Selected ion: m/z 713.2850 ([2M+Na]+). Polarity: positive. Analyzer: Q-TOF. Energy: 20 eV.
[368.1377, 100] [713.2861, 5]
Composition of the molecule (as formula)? C21H19N3O2
Molecular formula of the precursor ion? C42H38N6NaO4+
